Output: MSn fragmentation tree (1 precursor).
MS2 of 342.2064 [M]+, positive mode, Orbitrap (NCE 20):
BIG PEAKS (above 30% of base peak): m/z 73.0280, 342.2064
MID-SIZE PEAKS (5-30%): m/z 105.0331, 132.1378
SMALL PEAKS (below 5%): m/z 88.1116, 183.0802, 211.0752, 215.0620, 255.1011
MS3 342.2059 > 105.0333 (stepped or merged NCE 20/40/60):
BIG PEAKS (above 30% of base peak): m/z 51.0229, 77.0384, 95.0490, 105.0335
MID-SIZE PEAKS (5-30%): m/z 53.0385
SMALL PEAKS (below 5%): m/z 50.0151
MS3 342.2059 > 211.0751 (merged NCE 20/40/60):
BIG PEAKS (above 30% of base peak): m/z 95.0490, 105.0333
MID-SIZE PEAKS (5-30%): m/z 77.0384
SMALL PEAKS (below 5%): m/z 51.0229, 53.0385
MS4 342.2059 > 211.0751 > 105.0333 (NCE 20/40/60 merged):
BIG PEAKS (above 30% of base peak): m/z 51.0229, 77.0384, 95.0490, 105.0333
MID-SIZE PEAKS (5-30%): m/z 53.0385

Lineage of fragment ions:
C21H28NO3+ -(C14H23NO2)-> C7H5O+
C21H28NO3+ -(C7H17NO)-> C14H11O2+ -(C7H6O)-> C7H5O+
formula	C21H28NO3+
class	Benzenoids > Benzene and substituted derivatives > Diphenylmethanes
smiles	CC[N+](C)(CC)CCOC(=O)C(O)(c1ccccc1)c1ccccc1
name	Methylbenactyzium
